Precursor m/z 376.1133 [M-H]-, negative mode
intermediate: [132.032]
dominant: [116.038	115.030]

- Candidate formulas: C18H20FN3O3S (-1.0 ppm), C21H19N3O2S (+2.1 ppm), C13H23F3NO6P (-2.5 ppm); 117 CHNOPSFCl formulas within 10 ppm
- Determine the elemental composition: C21H19N3O2S
- What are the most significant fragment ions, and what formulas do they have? 116.038 C7H4N2-; 115.030 C7H3N2-
- SMILES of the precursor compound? O=S(=O)(c1c[nH]c2ncccc12)N(CCc1ccccc1)c1ccccc1
- MS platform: Bruker timsTOF Pro 2
- CE: 60 eV
- Collision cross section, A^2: 187.4
